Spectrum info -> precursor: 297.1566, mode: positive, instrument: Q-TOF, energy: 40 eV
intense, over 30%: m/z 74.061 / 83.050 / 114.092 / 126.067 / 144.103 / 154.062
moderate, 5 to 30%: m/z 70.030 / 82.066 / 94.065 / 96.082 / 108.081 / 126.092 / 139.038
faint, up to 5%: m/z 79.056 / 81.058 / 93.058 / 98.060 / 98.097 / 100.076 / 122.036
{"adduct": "[M+H]+", "formula": "C13H20N4O4", "smiles": "COc1nn(C)cc1NC(=O)N1CCOC2(CCOC2)C1"}
